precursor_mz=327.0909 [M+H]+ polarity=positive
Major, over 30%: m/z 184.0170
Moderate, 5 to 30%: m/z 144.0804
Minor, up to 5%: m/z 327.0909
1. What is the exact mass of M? 326.0837
2. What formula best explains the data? C16H14N4O2S
3. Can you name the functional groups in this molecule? amide; thioether; benzene ring
4. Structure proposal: Cc1n[nH]c(SCC(=O)Nc2ccc3ccccc3c2)nc1=O
5. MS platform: Orbitrap ID-X
6. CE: NCE 15%
